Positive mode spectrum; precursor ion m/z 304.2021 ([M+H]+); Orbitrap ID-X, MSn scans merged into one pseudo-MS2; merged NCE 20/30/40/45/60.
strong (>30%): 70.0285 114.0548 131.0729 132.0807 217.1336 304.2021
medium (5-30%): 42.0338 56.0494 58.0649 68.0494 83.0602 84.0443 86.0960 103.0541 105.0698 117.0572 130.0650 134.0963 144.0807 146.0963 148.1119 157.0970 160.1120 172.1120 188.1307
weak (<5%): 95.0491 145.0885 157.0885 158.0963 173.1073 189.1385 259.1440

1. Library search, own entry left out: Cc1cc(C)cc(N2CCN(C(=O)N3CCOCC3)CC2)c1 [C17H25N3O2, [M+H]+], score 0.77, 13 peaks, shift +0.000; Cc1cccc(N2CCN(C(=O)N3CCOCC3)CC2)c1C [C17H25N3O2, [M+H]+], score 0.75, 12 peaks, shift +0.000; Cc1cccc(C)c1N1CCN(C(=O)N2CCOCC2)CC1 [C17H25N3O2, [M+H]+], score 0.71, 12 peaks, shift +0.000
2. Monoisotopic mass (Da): 303.1947
3. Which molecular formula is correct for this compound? C17H25N3O2
4. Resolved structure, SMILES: c1(C)cc(C)ccc1N1CCN(C(=O)N2CCOCC2)CC1
